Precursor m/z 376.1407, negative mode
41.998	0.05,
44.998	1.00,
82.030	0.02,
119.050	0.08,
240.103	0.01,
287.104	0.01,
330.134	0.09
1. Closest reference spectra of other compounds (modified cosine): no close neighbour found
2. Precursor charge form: [M+HCOO]-
3. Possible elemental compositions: C11H27ClN3O4P (-0.8 ppm), C13H24F3NO3S (-1.2 ppm), C18H21NO5 (+1.6 ppm), C11H19ClFN9 (-3.3 ppm); 21 CHNOPSFCl formulas within 5 ppm
4. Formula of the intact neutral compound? C18H21NO5
5. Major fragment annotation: 330.134 C18H20NO5-; 119.050 C8H7O-; 44.998 CHO2-
6. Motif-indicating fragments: 41.998 = cyanate
7. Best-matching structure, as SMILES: CCOC(=O)N1CC2CC3(C(=O)c4ccccc4)CC(C1)C2(O)O3
8. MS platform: Orbitrap ID-X, MSn scans merged into one pseudo-MS2
9. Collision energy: merged NCE 15/20/40/60
